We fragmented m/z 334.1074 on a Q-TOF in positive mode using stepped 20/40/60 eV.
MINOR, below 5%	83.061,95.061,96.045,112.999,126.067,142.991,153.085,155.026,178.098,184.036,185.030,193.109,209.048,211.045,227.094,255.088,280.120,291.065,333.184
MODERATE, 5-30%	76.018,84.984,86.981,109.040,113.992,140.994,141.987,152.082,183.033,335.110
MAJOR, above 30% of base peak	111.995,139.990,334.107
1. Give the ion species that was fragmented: [M+H]+
2. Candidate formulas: C7H18Cl2FN9O (+1.8 ppm), C15H16ClN5O2 (+2.6 ppm), C12H26Cl2NO3P (-7.8 ppm), C8H21ClN5O5P (+9.7 ppm); 74 CHNOPSFCl formulas within 10 ppm
3. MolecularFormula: C15H16ClN5O2
4. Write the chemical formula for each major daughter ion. 193.109 C9H13N4O+; 183.033 C8H8ClN2O+; 152.082 C7H10N3O+; 139.990 C6H3ClNO+; 126.067 C5H8N3O+; 111.995 C5H3ClN+; 109.040 C5H5N2O+; 76.018 C5H2N+
5. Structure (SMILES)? COc1ccnc(N2CCN(C(=O)c3ccncc3Cl)CC2)n1
6. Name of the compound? 2-[4-(3-chloropyridine-4-carbonyl)piperazin-1-yl]-4-methoxypyrimidine
